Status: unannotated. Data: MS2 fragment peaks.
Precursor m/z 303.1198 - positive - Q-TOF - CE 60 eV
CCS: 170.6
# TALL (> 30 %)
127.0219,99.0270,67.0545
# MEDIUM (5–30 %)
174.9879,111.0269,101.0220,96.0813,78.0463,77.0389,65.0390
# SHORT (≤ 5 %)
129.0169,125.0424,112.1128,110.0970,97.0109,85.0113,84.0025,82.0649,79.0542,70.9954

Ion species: [M+H]+. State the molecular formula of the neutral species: C13H22N2O2S2. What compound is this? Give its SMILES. Cc1cc(S(=O)(=O)N2CCCC(C(C)N)C2)sc1C.
